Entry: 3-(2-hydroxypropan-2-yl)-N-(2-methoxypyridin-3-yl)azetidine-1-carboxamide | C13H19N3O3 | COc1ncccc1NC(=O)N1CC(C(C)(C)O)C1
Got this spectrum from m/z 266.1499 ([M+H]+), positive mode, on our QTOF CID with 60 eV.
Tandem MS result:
151.051  9.2% <C7H7N2O2+>, 136.027  100.0% <C6H4N2O2+>, 119.025  12.9% <C6H3N2O+>, 108.032  10.8% <C5H4N2O+>, 95.061  5.1% <C5H7N2+>, 92.038  44.5% <C5H4N2+>, 91.029  31.1% <C5H3N2+>, 80.037  10.3% <C4H4N2+>
Collision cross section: 167.3
